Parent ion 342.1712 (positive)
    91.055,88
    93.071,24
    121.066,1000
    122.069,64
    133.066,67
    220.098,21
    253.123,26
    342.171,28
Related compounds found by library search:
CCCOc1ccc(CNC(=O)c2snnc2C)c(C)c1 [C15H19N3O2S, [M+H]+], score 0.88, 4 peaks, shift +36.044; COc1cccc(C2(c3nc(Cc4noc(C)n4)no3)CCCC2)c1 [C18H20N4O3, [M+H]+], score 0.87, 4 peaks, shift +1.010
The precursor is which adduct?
[M+H]+
Possible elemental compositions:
C13H29ClN3O3P (+1.2 ppm), C20H23NO4 (+3.6 ppm), C20H24ClN3 (-5.7 ppm), C21H24FNS (+7.5 ppm); 40 CHNOPSFCl formulas within 10 ppm
Molecular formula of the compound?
C20H23NO4
Formula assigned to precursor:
C20H24NO4+
Assign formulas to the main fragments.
133.066 C9H9O+; 121.066 C8H9O+; 91.055 C7H7+
Which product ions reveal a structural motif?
91.055 = benzyl/tropylium
Translate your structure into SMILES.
COc1ccccc1CN(CCO)C(=O)C1OCCc2ccccc21
MS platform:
Bruker timsTOF Pro 2
Which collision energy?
20 eV
CCS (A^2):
176.3
